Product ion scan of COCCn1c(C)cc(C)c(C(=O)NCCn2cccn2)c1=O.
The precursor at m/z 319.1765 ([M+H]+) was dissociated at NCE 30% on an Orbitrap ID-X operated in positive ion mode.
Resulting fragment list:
low abundance | 150.0550 / 176.0708
less abundant | 226.1076
abundant | 208.0970 / 251.1392
